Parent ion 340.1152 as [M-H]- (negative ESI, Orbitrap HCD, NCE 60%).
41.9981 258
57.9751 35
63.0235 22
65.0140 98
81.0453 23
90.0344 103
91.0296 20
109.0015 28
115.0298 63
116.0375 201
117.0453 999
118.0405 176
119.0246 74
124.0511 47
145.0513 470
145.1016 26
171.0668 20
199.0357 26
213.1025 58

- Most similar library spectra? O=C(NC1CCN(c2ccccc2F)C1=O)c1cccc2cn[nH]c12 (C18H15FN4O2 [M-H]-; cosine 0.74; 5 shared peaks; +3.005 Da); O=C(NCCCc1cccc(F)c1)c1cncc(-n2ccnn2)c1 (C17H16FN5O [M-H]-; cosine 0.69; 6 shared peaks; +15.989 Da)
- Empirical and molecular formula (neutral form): C15H15N7O3
- Exercise: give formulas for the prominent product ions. 145.0513 C7H5N4-; 118.0405 C6H4N3-; 90.0344 C6H4N-; 65.0140 C3HN2-; 41.9981 CNO-
- Number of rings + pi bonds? 12
- SMILES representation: Cn1cc(C(=O)NCCn2cc(-c3ccc(C(=O)O)cn3)nn2)cn1
